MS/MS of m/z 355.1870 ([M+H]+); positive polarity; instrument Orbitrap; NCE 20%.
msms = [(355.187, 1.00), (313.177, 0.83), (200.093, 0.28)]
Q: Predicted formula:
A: C18H22N6O2
Q: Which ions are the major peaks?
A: 313.177 C16H21N6O+; 200.093 C10H10N5+
Q: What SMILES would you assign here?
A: n1oc(C(CC(C)C)NC(C)=O)nc1Cc1nncn1-c1ccccc1
